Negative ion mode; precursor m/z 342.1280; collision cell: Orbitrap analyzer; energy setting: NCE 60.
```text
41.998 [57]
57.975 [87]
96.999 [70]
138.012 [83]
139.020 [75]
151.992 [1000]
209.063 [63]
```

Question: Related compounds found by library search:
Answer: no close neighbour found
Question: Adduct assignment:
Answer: [M-H]-
Question: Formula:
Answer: C18H21N3O2S
Question: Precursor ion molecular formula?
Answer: C18H20N3O2S-
Question: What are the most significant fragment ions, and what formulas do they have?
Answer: 41.998 CNO-
Question: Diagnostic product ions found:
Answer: 41.998 = cyanate
Question: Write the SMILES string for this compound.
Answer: Cc1ccc(C(=O)CSc2ccc(NC(=O)C(C)C)nn2)c(C)c1
